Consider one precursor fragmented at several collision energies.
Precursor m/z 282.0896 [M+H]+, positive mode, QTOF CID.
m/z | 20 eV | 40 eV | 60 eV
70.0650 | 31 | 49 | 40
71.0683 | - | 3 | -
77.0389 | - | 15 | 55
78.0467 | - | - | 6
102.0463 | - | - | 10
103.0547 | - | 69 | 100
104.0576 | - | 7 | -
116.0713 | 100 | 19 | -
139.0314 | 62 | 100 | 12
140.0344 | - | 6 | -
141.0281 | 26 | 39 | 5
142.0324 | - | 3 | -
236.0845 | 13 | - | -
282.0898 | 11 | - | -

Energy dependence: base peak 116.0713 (C5H10NO2+) at low CE -> 103.0547 (C8H7+) at high CE.
Question: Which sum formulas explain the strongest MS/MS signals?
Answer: 236.0845 C13H15ClNO+, 139.0314 C8H8Cl+, 116.0713 C5H10NO2+, 103.0547 C8H7+, 102.0463 C8H6+, 77.0389 C6H5+, 70.0650 C4H8N+
Question: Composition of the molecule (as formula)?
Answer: C14H16ClNO3
Question: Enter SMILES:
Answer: C(=O)(C(C)c1cccc(Cl)c1)N1CCCC1C(=O)O
